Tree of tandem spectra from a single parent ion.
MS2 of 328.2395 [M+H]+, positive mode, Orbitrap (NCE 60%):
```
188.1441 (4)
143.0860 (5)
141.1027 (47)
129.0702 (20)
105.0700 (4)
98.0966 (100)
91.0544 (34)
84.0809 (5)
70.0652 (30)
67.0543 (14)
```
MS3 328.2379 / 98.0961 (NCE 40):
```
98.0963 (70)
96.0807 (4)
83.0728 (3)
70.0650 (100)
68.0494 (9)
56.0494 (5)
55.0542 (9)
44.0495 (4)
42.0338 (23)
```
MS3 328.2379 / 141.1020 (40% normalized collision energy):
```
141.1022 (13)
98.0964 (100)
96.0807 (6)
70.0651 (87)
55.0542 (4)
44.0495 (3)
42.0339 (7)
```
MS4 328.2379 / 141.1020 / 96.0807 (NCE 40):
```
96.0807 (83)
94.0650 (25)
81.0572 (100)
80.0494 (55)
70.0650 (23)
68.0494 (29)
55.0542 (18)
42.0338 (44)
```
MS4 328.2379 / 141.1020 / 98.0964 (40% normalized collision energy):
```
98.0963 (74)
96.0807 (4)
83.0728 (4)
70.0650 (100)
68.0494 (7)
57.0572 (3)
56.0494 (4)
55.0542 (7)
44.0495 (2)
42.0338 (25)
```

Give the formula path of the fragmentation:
C20H30N3O+, minus C14H18N2O gives C6H12N+
C20H30N3O+, minus C13H17N gives C7H13N2O+, minus CH3NO gives C6H10N+
C20H30N3O+, minus C13H17N gives C7H13N2O+, minus CHNO gives C6H12N+
{"formula": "C20H29N3O", "smiles": "CN1CCCC(NC(=O)N2C3CCC2CC(c2ccccc2)C3)C1"}
